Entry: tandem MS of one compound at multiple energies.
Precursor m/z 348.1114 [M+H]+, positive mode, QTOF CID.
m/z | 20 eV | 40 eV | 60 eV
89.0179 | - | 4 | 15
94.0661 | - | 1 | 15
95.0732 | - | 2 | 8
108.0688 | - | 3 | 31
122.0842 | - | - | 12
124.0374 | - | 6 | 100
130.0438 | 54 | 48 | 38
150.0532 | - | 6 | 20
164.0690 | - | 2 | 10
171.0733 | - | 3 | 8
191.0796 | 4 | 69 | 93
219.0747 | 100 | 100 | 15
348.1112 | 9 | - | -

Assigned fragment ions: 219.0747 C9H10F3N2O+, 191.0796 C8H10F3N2+, 130.0438 C4H8N3S+. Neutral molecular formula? C13H16F3N5OS. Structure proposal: Cc1nnc(N(C)C(=O)Cc2c(C)nn(CC(F)(F)F)c2C)s1.
